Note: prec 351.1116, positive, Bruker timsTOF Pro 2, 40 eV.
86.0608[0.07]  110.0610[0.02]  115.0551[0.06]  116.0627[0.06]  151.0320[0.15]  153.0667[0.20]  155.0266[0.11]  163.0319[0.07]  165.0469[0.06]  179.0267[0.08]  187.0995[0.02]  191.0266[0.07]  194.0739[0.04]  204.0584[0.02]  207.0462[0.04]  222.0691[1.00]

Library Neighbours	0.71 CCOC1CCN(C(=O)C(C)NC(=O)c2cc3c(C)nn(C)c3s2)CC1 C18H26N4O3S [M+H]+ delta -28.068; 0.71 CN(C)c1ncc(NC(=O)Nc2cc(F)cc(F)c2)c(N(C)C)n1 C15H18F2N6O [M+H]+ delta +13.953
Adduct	[M+H]+
Candidate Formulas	C13H20F2N4OS2 (-1.0 ppm), C17H19ClN2O4 (+2.8 ppm), C13H23ClF3O3P (+5.1 ppm), C11H14N10O2S (+6.1 ppm); 106 CHNOPSFCl formulas within 10 ppm
Formula	C17H19ClN2O4
Smiles	Cc1noc(C)c1N(C)C(=O)CC(C)(C(=O)O)c1ccc(Cl)cc1
